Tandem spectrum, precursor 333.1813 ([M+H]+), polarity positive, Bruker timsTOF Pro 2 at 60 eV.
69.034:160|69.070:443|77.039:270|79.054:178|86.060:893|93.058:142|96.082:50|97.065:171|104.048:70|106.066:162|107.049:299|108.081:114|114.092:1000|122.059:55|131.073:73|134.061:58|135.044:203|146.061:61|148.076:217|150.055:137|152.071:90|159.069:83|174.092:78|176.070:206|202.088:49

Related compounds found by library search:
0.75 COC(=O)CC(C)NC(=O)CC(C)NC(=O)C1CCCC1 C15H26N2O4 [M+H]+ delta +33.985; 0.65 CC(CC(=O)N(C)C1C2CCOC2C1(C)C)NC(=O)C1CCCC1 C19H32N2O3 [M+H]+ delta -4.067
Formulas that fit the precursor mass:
C18H24N2O4 (+1.3 ppm), C19H20N6 (-2.8 ppm), C8H26Cl2N10 (+6.4 ppm), C16H23F3N2O2 (+8.6 ppm); 36 CHNOPSFCl formulas within 10 ppm
Proposed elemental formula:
C18H24N2O4
Which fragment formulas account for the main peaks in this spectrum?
114.092 C6H12NO+; 86.060 C4H8NO+; 69.070 C5H9+
Any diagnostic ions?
77.039 = phenyl
Output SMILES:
Cc1ccc(C(=O)O)cc1NC(=O)CC(C)NC(=O)C1CCCC1
